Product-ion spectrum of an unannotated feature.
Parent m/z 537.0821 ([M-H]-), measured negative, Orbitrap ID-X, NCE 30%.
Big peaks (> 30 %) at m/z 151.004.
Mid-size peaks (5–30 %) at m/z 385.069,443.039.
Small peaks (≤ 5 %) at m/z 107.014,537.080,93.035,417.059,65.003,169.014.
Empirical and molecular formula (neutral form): C30H18O10
SMILES: O=c1c(-c2c(O)cc(O)c3c(=O)cc(-c4ccc(O)cc4)oc23)c(-c2ccc(O)cc2)oc2cc(O)cc(O)c12
Library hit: 3,8'-Biapigenin
